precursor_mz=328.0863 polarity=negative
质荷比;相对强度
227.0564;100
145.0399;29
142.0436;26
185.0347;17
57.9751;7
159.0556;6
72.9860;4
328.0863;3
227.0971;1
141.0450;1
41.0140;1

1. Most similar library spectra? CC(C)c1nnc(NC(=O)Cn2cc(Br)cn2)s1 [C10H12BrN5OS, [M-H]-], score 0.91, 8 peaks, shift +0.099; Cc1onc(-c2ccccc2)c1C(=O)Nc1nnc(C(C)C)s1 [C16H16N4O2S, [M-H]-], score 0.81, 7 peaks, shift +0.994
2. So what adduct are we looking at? [M-H]-
3. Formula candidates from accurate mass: C17H16ClN3O2 (+1.4 ppm), C15H15N5O2S (-3.2 ppm), C11H17F2NO8 (+4.1 ppm); 30 CHNOPSFCl formulas within 5 ppm
4. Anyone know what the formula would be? C15H15N5O2S
5. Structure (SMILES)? CCCc1nnc(NC(=O)Cn2cnc3ccccc3c2=O)s1
6. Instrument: Orbitrap ID-X
7. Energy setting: NCE 45%
